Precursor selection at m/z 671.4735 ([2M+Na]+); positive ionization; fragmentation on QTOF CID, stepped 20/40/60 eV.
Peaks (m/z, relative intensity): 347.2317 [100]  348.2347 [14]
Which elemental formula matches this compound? C18H32N2O3. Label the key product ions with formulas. 347.2317 C18H32N2NaO3+.
